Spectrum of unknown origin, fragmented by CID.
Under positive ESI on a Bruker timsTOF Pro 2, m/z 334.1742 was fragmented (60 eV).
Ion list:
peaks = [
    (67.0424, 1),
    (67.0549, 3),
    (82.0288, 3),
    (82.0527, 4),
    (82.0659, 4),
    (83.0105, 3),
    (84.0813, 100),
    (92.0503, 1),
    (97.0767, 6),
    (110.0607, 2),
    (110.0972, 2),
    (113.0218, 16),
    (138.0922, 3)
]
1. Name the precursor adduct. [M+H]+
2. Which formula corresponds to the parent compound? C15H22F3N3O2
3. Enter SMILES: CCc1nccn1C1CCCN(C(=O)CCOCC(F)(F)F)C1
